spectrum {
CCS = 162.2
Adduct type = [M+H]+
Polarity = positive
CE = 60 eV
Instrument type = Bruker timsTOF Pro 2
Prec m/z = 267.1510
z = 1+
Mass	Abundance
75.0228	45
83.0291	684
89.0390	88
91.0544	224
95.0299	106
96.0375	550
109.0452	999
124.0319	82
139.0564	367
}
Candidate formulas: C16H23ClO (-0.1 ppm), C11H20F2N2O3 (-1.8 ppm), C14H19FN2O2 (+2.5 ppm), C12H24FO3P (-3.7 ppm); 12 CHNOPSFCl formulas within 10 ppm
Formula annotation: C14H19FN2O2
Precursor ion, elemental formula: C14H20FN2O2+
SMILES: COc1cc(F)cc(CNC(=O)NCCC2CC2)c1
Known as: 3-(2-cyclopropylethyl)-1-[(3-fluoro-5-methoxyphenyl)methyl]urea
